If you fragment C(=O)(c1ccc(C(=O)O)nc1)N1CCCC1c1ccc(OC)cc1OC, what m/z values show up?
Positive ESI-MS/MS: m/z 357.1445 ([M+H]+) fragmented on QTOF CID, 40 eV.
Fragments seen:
103.056 <24>  106.030 <73>  130.066 <20>  150.019 <62>  165.055 <100>
173.073 <18>  177.092 <19>  189.092 <21>  191.108 <47>  199.064 <39>
206.117 <51>  214.088 <14>  227.058 <31>  234.113 <18>  242.081 <56>
CCS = 179.8
